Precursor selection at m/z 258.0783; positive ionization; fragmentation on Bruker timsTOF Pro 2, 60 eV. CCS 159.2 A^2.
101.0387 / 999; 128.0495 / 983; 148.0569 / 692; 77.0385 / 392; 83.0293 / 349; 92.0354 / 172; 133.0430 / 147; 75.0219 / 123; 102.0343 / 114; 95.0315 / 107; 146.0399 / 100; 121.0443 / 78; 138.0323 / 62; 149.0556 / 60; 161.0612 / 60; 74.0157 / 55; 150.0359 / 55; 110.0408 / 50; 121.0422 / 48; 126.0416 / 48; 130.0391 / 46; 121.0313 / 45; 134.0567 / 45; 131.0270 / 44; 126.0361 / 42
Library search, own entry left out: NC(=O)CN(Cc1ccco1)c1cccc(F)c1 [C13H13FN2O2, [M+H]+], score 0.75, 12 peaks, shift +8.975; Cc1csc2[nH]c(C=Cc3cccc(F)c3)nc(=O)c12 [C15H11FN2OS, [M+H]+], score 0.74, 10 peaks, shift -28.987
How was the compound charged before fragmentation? [M+H]+
Neutral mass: 257.0713
Formula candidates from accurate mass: C12H8FN5O (-1.0 ppm), C7H8F5N5 (+4.0 ppm), C12H13F2NOS (+9.5 ppm), C6H10F3N5O3 (-9.9 ppm); 23 CHNOPSFCl formulas within 10 ppm
Deduce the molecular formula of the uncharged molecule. C12H8FN5O
Which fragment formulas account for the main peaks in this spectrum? 121.0313 C7H4FN+, 110.0408 C6H5FN+, 102.0343 C7H4N+, 77.0385 C6H5+, 75.0219 C6H3+
Write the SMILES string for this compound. O=C(Nc1ccccc1F)c1ccc2nnnn2c1
